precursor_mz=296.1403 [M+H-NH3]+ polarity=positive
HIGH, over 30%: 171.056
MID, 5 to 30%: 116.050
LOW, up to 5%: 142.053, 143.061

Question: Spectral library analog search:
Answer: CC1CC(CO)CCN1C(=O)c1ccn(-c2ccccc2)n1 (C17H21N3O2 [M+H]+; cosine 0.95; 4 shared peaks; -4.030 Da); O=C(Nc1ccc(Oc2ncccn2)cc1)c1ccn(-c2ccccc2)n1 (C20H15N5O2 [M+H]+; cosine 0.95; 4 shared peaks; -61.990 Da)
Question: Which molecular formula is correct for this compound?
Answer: C17H20N4O2
Question: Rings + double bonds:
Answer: 10
Question: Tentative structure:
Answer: NC(=O)C1(NC(=O)c2ccn(-c3ccccc3)n2)CCCCC1
Question: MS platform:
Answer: Bruker timsTOF Pro 2
Question: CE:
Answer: 40 eV
Question: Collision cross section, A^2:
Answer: 175.9
